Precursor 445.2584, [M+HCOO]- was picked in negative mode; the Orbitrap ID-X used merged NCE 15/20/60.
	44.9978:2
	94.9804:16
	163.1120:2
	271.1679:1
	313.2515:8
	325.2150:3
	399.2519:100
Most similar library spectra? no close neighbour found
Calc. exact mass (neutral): 400.2614
Top-ranked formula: C25H36O4
RDBE: 8
From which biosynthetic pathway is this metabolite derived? Terpenoids / Triterpenoids
Substructure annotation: carboxylic acid; ketone; steroid-type tetracycle
SMILES: CC(C(=O)O)C1CCC2(C)C3C(=O)C=C4C(CCC(=O)C4(C)C)C3(C)CCC12C
